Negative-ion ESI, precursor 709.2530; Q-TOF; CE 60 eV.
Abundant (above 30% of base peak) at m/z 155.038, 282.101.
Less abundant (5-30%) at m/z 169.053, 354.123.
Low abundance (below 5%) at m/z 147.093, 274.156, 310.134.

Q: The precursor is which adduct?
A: [2M-H]-
Q: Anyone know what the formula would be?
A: C16H22ClN3O4
Q: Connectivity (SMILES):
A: CC(C)c1ncc(Cl)c(C(=O)N(CCC(=O)O)C2CCOCC2)n1
